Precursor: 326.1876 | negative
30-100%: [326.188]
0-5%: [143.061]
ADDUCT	[M-H]-
CANDIDATE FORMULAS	C19H25N3O2 (+0.6 ppm), C14H28F3N3S (-2.2 ppm), C13H31Cl2N5 (-2.4 ppm), C16H29ClF3N (+2.5 ppm), C16H26FN3O3 (-2.9 ppm); 15 CHNOPSFCl formulas within 5 ppm
FORMULA	C19H25N3O2
PRECURSOR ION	C19H24N3O2-
GROUPS	amide; benzene ring; pyrazole
SMILES	CC(C)CC1CC(NC(=O)c2cn[nH]c2-c2ccccc2)CCO1
INSTRUMENT	Orbitrap ID-X
COLLISION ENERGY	20% (normalized)
